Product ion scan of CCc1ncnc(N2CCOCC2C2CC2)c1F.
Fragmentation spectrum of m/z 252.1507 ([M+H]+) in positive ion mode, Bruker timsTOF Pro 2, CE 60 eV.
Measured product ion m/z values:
mz,intensity
74.0407,12
81.0445,12
85.0325,13
87.0475,12
93.0453,22
98.0405,27
99.0358,82
99.0482,13
100.0436,40
112.0436,29
113.0518,36
114.0593,32
125.0512,33
126.0593,100
127.0550,20
133.0639,40
140.0628,81
140.0751,12
153.0700,13
